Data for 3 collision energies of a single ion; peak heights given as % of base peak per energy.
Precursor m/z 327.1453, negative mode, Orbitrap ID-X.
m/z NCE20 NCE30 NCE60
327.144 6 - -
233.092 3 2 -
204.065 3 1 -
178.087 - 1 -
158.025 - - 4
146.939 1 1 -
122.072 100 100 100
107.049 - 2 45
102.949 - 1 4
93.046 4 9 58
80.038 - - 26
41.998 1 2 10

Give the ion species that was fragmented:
[M-H]-
Fragment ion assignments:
122.072 C6H8N3-, 107.049 C5H5N3-, 93.046 C5H5N2-, 80.038 C4H4N2-, 41.998 CNO-
Give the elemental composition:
C17H20N4O3
Which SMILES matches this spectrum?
N(C(=O)N1CCc2nc[nH]c2C1)c1ccc(CC(=O)OCC)cc1
Common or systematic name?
ETHYL 2-[4-({1H,4H,5H,6H,7H-IMIDAZO[4,5-C]PYRIDINE-5-CARBONYL}AMINO)PHENYL]ACETATE
